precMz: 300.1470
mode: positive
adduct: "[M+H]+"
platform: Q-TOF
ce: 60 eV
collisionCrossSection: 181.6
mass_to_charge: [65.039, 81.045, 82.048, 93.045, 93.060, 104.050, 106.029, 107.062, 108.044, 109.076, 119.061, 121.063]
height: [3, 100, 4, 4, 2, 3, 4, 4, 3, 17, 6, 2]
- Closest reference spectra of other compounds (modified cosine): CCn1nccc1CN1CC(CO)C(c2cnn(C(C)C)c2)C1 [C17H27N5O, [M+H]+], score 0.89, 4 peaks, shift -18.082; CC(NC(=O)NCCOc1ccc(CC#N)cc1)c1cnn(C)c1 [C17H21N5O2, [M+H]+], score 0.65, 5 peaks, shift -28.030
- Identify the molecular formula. C15H17N5O2
- Composition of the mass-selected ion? C15H18N5O2+
- Structural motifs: amide; furan; pyrazole
- Any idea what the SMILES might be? CCn1cc(CC(=O)Nc2cn(C)nc2-c2ccco2)cn1
